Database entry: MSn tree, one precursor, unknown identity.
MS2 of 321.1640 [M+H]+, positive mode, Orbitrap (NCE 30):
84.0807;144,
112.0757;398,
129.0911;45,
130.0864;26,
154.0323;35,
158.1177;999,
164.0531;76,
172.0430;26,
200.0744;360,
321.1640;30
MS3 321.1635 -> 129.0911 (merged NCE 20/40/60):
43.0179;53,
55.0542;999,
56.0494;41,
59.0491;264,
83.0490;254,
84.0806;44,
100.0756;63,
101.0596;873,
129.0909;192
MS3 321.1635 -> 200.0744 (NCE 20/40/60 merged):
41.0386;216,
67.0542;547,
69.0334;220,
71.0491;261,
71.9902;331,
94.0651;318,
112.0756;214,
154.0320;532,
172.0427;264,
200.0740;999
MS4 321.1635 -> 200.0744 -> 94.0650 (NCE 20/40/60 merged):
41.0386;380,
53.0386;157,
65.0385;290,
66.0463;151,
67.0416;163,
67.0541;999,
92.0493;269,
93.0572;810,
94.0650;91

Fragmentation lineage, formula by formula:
C17H25N2O2S+ -(C10H12N2S)-> C7H13O2+
C17H25N2O2S+ -(C8H11N)-> C9H14NO2S+ -(C3H6O2S)-> C6H8N+
Q: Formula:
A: C17H24N2O2S
Q: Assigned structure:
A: CCOC(=O)C1CCCN(C(=S)Nc2cc(C)cc(C)c2)C1
